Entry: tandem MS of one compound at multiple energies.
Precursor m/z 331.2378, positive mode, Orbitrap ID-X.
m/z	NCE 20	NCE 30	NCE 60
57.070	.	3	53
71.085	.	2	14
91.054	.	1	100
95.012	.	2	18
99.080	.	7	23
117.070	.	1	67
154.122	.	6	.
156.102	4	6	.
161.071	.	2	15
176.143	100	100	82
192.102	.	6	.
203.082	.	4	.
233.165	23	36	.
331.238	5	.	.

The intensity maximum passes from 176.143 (C12H18N+) at low energy to 91.054 (C7H7+) at high energy.
1. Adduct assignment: [M+H]+
2. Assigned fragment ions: 233.165 C14H21N2O+; 176.143 C12H18N+; 161.071 C9H9N2O+; 117.070 C9H9+; 99.080 C6H11O+; 91.054 C7H7+; 71.085 C5H11+; 57.070 C4H9+
3. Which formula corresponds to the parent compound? C20H30N2O2
4. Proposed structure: O=C(CNC(=O)CC(C)(C)C)N1CCCC1CCc1ccccc1
